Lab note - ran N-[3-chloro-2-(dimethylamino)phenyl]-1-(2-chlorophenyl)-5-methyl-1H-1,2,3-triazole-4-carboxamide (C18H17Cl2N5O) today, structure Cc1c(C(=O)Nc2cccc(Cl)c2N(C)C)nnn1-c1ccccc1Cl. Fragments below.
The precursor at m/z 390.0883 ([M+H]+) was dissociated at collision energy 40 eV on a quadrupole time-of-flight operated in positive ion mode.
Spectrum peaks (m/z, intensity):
mass	intensity
146.084	51
152.027	76
154.042	68
166.030	41
167.038	84
180.045	32
181.053	100
182.024	70
192.022	64
197.048	44
207.069	64
